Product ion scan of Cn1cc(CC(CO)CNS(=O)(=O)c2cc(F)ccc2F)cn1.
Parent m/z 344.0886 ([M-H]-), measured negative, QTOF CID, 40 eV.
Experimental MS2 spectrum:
major, > 30 %: [113.0202 [C6H3F2-]	128.0313	158.9916	174.9868	191.9938 [C6H4F2NO2S-]]
moderate, 5–30 %: [77.9646 [NO2S-]	81.0454 [C4H5N2-]	93.0138 [C6H2F-]	95.0295 [C6H4F-]	111.0245	129.0155	137.0715 [C7H9N2O-]	171.9870 [C6H3FNO2S-]	176.9827 [C6H3F2O2S-]	201.9974	294.0708 [C13H13FN3O2S-]]
Ion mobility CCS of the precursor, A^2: 186.0
